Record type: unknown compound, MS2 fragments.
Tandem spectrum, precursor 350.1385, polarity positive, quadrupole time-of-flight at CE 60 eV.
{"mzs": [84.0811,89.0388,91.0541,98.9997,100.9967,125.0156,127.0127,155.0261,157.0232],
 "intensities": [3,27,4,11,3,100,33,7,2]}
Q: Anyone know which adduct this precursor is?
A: [M+H]+
Q: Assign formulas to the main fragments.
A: 125.0156 C7H6Cl+, 98.9997 C5H4Cl+, 89.0388 C7H5+
Q: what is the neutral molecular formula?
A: C16H20ClN5O2
Q: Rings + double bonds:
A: 9
Q: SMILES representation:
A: COc1cc(Cl)ccc1CNC(=O)c1cn(C2CCNCC2)nn1
